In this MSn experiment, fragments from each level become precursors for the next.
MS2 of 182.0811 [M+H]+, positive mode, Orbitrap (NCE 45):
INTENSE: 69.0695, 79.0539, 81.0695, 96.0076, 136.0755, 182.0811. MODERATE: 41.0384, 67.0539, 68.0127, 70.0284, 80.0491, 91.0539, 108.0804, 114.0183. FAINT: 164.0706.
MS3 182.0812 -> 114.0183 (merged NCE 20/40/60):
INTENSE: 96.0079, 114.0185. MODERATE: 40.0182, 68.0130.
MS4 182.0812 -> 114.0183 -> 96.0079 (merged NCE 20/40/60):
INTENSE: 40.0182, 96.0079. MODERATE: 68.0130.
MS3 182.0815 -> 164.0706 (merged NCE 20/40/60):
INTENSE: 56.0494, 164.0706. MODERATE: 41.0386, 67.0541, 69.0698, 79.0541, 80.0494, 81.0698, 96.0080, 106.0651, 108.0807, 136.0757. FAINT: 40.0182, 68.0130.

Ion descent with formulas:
C9H12NO3+ -(C5H8)-> C4H4NO3+ -(H2O)-> C4H2NO2+
C9H12NO3+ -(H2O)-> C9H10NO2+
Question: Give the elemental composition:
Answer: C9H11NO3
Question: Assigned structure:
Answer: O=C(O)c1coc(C2CCCC2)n1
